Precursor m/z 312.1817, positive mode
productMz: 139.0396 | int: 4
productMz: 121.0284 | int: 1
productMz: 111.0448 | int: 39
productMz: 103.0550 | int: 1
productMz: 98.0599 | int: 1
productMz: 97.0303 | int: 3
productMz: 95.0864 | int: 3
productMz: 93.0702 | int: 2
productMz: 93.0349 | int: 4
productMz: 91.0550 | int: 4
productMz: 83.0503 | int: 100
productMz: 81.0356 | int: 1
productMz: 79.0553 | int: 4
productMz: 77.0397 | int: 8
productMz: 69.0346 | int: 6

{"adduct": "[M+H]+", "neutral_mass": "311.1733", "formula": "C16H25NO5", "fragments": "111.0448 C6H7O2+; 93.0349 C6H5O+; 83.0503 C5H7O+; 77.0397 C6H5+; 69.0346 C4H5O+", "groups": "amide; alcohol", "smiles": "N(CC1(C)CCOC1C1CC1)C(=O)C1=CC(O)C(O)C(O)C1", "instrument": "Bruker timsTOF Pro 2", "collision_energy": "60 eV", "ccs": "176.0"}
